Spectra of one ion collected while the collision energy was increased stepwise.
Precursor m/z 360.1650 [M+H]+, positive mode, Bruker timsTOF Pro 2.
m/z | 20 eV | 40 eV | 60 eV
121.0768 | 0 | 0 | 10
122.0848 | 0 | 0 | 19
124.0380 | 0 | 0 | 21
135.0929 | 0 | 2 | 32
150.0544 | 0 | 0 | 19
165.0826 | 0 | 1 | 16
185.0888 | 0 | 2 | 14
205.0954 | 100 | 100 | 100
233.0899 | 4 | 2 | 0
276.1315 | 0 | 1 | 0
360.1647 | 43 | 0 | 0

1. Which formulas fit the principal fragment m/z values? 205.0954 C9H12F3N2+; 185.0888 C9H11F2N2+; 165.0826 C9H10FN2+
2. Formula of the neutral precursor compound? C15H20F3N5O2
3. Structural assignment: Cc1noc(C(C)NC(=O)C(C)c2c(C)nn(CC(F)(F)F)c2C)n1
